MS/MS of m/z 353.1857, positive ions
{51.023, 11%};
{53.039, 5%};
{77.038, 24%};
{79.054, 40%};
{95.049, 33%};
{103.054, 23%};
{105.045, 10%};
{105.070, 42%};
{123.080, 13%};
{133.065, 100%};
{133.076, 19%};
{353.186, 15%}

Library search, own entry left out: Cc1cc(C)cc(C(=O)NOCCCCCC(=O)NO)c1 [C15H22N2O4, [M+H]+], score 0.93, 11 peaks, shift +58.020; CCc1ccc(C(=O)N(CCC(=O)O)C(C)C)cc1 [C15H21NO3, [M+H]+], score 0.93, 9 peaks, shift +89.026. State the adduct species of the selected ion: [M+H]+. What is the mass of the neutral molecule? 352.1787. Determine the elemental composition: C21H24N2O3. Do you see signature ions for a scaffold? 77.038 = phenyl. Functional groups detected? amide; lactam; methoxy; benzene ring. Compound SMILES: COc1ccc(N2CC(CNC(=O)c3ccc(C)c(C)c3)CC2=O)cc1. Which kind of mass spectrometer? Orbitrap ID-X, MSn scans merged into one pseudo-MS2. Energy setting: stepped or merged NCE 20/30/40/60.
